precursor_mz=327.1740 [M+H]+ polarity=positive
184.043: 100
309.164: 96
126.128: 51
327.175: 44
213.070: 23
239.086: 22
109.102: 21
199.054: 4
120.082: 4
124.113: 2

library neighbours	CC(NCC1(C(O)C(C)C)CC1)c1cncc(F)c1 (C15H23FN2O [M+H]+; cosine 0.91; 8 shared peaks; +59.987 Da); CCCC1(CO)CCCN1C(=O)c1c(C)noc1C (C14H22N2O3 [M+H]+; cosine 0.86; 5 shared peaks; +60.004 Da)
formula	C16H26N2O3S
smiles	C1CC1(CNC(C)c1ccc(S(N)(=O)=O)cc1)C(O)C(C)C
instrument	Bruker timsTOF Pro 2
collision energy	20 eV
ccs	180.2
